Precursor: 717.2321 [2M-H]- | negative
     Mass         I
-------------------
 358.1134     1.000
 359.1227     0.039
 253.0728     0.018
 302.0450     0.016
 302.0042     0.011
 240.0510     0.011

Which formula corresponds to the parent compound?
C19H21NO4S
Fragment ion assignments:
358.1134 C19H20NO4S-
Groups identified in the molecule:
carboxylic acid, amide, benzene ring
Annotated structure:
CC(C)(C)S(=O)Cc1cccc(NC(=O)c2ccc(C(=O)O)cc2)c1
Instrument:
Bruker timsTOF Pro 2
Collision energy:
20 eV
Collision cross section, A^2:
279.6
